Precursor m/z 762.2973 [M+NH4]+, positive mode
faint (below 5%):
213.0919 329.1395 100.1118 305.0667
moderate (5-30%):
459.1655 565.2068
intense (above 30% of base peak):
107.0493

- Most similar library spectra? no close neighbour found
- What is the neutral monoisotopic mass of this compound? 744.2629
- Which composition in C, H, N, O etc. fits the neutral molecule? C37H44O16
- So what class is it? Organic oxygen compounds > Organooxygen compounds > Carbohydrates and carbohydrate conjugates
- Give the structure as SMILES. CC(=O)OC(C)C(O)(Cc1ccc(O)cc1)C(=O)OC(C)C(O)(Cc1ccc(O)cc1)C(=O)OCc1ccc(OC2OC(CO)C(O)C(O)C2O)cc1
- Instrument: Orbitrap ID-X
- Collision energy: NCE 15%
